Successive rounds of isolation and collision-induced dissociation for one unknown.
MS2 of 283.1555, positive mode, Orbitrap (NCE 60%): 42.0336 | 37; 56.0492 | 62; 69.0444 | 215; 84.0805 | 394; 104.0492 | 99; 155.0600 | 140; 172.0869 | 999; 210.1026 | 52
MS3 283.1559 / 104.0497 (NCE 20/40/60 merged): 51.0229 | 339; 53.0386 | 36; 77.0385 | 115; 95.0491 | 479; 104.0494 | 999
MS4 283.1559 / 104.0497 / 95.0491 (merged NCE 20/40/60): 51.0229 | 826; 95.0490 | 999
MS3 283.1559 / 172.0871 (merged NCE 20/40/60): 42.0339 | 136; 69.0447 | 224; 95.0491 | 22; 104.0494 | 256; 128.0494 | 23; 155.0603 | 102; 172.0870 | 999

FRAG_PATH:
C16H19N4O+, minus C6H9NO gives C10H10N3+
Determine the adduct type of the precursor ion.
[M+H]+
Formula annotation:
C16H18N4O
Can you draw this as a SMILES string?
O=C1NCCCCC1Nc1ccnc(-c2ccccc2)n1
